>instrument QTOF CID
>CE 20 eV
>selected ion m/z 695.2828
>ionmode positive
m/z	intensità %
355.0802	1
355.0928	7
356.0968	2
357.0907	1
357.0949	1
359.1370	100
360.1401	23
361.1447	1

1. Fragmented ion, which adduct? [2M+Na]+
2. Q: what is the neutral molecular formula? C20H20N2O3
3. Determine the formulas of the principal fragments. 359.1370 C20H20N2NaO3+
